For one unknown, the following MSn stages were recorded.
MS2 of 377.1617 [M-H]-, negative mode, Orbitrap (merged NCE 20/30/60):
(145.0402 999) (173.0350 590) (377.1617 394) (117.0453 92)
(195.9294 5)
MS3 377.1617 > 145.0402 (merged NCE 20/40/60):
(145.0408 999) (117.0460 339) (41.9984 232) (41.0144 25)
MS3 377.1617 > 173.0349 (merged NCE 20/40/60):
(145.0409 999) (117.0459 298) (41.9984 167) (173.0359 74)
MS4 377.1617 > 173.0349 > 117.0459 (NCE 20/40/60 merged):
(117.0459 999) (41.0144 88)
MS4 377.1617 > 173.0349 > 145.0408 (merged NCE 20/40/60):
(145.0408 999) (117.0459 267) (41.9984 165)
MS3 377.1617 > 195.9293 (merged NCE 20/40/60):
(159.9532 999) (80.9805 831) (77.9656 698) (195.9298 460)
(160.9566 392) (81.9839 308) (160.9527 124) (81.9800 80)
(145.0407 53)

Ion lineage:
C21H21N4O3- -(C13H16N2O2)-> C8H5N2O-
C21H21N4O3- -(C12H16N2O)-> C9H5N2O2- -(C2O2)-> C7H5N2-
C21H21N4O3- -(C12H16N2O)-> C9H5N2O2- -(CO)-> C8H5N2O-
FORMULA	C21H22N4O3
SMILES	O=C(Cn1c(=O)[nH]c2ccccc21)N1CCCN(C(=O)c2ccccc2)CC1
